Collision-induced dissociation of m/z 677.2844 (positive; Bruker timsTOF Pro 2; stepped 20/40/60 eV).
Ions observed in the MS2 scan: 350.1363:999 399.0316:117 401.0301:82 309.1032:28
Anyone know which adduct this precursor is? [2M+Na]+. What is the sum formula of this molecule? C19H21NO4. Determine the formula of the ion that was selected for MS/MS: C38H42N2NaO8+. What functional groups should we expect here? amide; benzene ring; pyrrolidine; furan. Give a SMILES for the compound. c1(CCC(=O)N2CCCC2c2ccc3c(c2)OCCO3)ccco1. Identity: 1-[2-(2,3-dihydro-1,4-benzodioxin-6-yl)pyrrolidin-1-yl]-3-(furan-2-yl)propan-1-one.
